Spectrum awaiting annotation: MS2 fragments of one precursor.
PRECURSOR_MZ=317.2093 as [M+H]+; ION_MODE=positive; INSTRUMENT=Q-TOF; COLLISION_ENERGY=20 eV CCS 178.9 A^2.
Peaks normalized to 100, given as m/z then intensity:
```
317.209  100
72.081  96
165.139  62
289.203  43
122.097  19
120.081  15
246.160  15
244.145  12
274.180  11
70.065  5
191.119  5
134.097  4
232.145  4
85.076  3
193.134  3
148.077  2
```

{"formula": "C16H24N6O", "smiles": "CN(C)CCn1nnc2c1CC(c1nc(C3(C)CC3)no1)CC2"}
